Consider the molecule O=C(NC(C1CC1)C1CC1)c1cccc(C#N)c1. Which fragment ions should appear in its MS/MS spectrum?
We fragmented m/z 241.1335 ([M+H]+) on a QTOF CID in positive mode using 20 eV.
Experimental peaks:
-----
67.054 Th / 8 C5H7+
93.071 Th / 9 C7H9+
95.086 Th / 76 C7H11+
130.029 Th / 100 C8H4NO+
199.085 Th / 3 C12H11N2O+
241.133 Th / 42 C15H17N2O+
-----
